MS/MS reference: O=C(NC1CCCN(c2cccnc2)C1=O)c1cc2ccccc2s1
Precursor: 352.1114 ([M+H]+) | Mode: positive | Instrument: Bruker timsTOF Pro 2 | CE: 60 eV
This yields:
(89.0393,20); (94.0530,8); (105.0455,9); (107.0610,9); (121.0405,13); (133.0116,49); (147.0929,25); (161.0066,100)
Collision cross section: 189.5
